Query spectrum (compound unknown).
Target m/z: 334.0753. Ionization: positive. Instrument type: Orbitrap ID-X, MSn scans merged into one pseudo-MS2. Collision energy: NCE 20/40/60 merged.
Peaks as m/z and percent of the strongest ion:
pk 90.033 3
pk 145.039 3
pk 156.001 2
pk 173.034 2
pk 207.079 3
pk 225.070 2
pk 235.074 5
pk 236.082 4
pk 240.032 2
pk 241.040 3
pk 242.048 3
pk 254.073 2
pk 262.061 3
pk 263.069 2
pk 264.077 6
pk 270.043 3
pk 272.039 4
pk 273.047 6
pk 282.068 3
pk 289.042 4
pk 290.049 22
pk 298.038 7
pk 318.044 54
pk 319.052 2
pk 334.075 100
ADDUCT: [M+H]+
NEUTRAL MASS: 333.0680
PRECURSOR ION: C16H14ClFN3O2+
FRAGMENTS: 318.044 C15H10ClFN3O2+; 298.038 C15H9ClN3O2+; 290.049 C14H10ClFN3O+; 270.043 C14H9ClN3O+; 264.077 C15H10N3O2+
FORMULA: C16H13ClFN3O2
RDBE: 11
CLASS: Diazanaphthalenes / Benzodiazines
GROUPS: methoxy, aniline nitrogen, benzene ring, pyrimidine, aryl fluoride, aryl chloride
SMILES: Clc1ccc(Nc2ncnc3cc(OC)c(OC)cc23)c(F)c1
